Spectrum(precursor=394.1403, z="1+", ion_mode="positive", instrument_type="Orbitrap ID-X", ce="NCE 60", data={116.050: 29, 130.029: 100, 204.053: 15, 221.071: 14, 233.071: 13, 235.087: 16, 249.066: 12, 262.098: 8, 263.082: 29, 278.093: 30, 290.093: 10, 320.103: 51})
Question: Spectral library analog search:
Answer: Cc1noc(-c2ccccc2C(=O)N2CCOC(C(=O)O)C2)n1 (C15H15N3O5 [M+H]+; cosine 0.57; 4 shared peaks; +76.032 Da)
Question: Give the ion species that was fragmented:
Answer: [M+H]+
Question: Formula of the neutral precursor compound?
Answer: C21H19N3O5
Question: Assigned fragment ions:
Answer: 320.103 C18H14N3O3+; 278.093 C16H12N3O2+; 130.029 C8H4NO+
Question: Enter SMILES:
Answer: CCOC(=O)Cn1nc(-c2ccc3c(c2)N(C)C(=O)CO3)c2ccccc2c1=O
